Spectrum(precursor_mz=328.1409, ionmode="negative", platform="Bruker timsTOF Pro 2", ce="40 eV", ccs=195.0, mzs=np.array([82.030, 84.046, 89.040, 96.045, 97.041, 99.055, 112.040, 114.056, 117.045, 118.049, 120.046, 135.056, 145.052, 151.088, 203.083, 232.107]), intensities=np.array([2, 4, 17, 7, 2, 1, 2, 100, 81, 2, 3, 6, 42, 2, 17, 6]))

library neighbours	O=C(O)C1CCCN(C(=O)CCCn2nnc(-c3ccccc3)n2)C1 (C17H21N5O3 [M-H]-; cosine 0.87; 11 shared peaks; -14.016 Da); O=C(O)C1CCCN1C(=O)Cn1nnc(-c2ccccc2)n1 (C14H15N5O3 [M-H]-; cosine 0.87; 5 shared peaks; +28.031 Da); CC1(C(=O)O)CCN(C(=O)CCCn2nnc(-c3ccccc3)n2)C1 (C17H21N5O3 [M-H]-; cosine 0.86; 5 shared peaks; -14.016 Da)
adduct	[M-H]-
candidate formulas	C16H19N5O3 (-1.9 ppm), C11H19F4N5O2 (+2.1 ppm), C8H21ClFN9O2 (-2.7 ppm); 40 CHNOPSFCl formulas within 10 ppm
formula	C16H19N5O3
fragments	145.052 C7H5N4-, 120.046 C7H6NO-, 114.056 C5H8NO2-, 96.045 C5H6NO-, 84.046 C4H6NO-
groups	carboxylic acid, amide, benzene ring, pyrrolidine
name	1-[4-(5-phenyl-2H-1,2,3,4-tetrazol-2-yl)butanoyl]pyrrolidine-3-carboxylic acid
smiles	O=C(O)C1CCN(C(=O)CCCn2nnc(-c3ccccc3)n2)C1
